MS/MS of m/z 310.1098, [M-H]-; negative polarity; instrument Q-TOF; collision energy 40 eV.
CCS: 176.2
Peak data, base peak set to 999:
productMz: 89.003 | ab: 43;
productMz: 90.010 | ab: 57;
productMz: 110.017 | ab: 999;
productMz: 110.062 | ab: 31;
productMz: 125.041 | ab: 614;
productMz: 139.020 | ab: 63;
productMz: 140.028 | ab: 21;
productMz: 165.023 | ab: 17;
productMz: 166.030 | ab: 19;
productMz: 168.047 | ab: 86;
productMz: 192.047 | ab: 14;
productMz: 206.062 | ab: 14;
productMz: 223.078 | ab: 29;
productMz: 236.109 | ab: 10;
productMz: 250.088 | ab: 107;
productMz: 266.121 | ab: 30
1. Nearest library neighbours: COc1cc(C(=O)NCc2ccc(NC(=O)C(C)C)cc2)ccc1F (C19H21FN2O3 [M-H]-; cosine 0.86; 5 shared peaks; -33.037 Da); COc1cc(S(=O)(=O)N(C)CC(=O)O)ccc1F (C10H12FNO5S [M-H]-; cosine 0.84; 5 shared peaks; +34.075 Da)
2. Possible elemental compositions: C11H14F5N5 (+0.4 ppm), C15H18FNO5 (+0.6 ppm), C9H19FN5O4P (+3.9 ppm); 40 CHNOPSFCl formulas within 10 ppm
3. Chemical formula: C15H18FNO5
4. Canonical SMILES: COc1cc(C(=O)NC(C(=O)O)C2CCOCC2)ccc1F
